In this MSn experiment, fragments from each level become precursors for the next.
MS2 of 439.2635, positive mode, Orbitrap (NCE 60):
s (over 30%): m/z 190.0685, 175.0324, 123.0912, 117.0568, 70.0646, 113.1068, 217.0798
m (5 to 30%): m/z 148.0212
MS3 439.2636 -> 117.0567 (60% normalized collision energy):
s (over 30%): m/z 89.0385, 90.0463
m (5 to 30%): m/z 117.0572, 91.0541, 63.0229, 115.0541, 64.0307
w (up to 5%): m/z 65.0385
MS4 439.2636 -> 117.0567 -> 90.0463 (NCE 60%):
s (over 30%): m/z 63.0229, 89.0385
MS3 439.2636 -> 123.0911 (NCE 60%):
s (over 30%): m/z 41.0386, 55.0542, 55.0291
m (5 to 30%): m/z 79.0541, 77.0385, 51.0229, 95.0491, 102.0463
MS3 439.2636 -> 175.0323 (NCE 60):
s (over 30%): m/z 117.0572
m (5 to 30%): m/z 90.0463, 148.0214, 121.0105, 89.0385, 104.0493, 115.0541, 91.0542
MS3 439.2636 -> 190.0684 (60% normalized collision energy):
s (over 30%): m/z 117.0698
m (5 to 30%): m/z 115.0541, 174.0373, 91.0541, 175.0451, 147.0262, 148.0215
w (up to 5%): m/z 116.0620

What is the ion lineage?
C24H35N6S+ -(C17H24N4S)-> C7H11N2+
1. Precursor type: [M+H]+
2. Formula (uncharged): C24H34N6S
3. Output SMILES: CC(C)c1ccc(-c2cn3nc(N4CCC(CN5CCN(C)CC5)CC4)sc3n2)cc1
